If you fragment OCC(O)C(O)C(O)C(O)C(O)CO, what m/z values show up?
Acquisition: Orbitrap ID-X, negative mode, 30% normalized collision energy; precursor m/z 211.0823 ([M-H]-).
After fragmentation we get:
[57.034,45] "C3H5O-", [59.013,938] "C2H3O2-", [71.014,747] "C3H3O2-", [73.029,278] "C3H5O2-", [83.014,81] "C4H3O2-", [85.029,266] "C4H5O2-", [89.024,610] "C3H5O3-", [97.029,82] "C5H5O2-", [101.024,1000] "C4H5O3-", [113.024,180] "C5H5O3-", [115.040,82] "C5H7O3-", [119.035,121] "C4H7O4-", [131.035,101] "C5H7O4-", [149.045,57] "C5H9O5-", [193.072,275] "C7H13O6-", [211.082,756] "C7H15O7-"
